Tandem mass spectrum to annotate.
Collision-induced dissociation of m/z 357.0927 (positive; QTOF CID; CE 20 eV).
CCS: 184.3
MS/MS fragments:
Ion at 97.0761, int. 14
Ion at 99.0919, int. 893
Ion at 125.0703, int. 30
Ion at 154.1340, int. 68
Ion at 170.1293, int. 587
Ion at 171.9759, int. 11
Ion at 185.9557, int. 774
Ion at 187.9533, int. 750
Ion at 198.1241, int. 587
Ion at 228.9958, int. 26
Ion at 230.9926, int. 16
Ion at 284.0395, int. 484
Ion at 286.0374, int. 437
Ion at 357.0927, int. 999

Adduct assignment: [M+H]+. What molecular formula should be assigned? C14H21BrN4O2. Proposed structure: CCNC(=O)CN1CCN(C(=O)c2cc(Br)cn2C)CC1.
